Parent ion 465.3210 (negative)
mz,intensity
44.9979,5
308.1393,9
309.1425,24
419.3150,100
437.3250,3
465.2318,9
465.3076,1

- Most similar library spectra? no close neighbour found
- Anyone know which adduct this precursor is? [M+HCOO]-
- What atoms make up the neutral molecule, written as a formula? C26H44O4
- Which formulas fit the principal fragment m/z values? 419.3150 C26H43O4-; 44.9979 CHO2-
- SMILES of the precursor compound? CCC1C(O)C2C3CCC(C(C)CCC(=O)O)C3(C)CCC2C2(C)CCC(O)CC12
- Identify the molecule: Obeticholic acid
- Instrument: Orbitrap ID-X
- Collision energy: 20% (normalized)
